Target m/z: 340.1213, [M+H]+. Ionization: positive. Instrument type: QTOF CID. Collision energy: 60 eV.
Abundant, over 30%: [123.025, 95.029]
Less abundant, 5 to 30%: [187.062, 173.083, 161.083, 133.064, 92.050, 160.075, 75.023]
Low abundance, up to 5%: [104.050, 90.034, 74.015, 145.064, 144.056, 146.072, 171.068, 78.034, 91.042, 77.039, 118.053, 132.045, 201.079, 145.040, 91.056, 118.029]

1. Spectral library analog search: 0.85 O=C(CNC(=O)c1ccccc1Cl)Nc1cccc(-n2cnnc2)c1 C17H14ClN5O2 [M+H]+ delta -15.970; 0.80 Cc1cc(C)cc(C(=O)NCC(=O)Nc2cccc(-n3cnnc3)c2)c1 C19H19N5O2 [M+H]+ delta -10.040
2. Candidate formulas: C15H19FN3O3P (-2.3 ppm), C17H14FN5O2 (+2.6 ppm), C20H13N5O (+5.9 ppm), C10H21ClF3N3O4 (-9.6 ppm); 66 CHNOPSFCl formulas within 10 ppm
3. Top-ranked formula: C17H14FN5O2
4. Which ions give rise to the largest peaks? 161.083 C8H9N4+; 123.025 C7H4FO+; 95.029 C6H4F+
5. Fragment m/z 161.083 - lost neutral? C9H6FNO2
6. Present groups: amide; benzene ring; aryl fluoride
7. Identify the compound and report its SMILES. c1(C(=O)NCC(=O)Nc2cccc(-n3cnnc3)c2)ccccc1F
